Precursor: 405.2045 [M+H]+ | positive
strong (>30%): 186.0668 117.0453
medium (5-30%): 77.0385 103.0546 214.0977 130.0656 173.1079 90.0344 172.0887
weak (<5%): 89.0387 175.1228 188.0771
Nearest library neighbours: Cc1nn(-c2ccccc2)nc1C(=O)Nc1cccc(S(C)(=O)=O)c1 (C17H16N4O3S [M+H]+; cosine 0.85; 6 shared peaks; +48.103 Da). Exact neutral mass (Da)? 404.1961. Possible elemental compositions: C21H28F4O3 (-0.6 ppm), C22H24N6O2 (+2.8 ppm), C14H34ClFN6S2 (+3.3 ppm); 109 CHNOPSFCl formulas within 10 ppm. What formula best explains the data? C22H24N6O2. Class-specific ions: 77.0385 = phenyl. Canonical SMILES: Cc1nn(-c2ccccc2)nc1C(=O)Nc1cc(C(N)=O)ccc1N1CCCCC1. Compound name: N-[5-carbamoyl-2-(piperidin-1-yl)phenyl]-5-methyl-2-phenyl-2H-1,2,3-triazole-4-carboxamide. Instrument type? Bruker timsTOF Pro 2. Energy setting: 60 eV. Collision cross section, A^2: 205.6.
